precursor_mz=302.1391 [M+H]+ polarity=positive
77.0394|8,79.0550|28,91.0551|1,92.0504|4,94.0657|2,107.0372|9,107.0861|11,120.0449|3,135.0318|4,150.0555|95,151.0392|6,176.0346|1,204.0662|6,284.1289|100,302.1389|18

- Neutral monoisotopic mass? 301.1314
- Proposed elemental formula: C17H19NO4
- Major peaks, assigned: 284.1289 C17H18NO3+; 150.0555 C8H8NO2+; 107.0861 C8H11+; 107.0372 C6H5NO+; 79.0550 C6H7+
- Neutral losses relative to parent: H2O (water) to 284.1289
- What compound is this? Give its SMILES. O(C)c1cc(NC(=O)C2CC3C=CC2CC3)ccc1C(=O)O
- Chemical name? rac-4-[(1R,2R,4R)-bicyclo[2.2.2]oct-5-ene-2-amido]-2-methoxybenzoic acid
- Instrument: Bruker timsTOF Pro 2
- Collision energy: stepped 20/40/60 eV
- CCS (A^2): 175.9
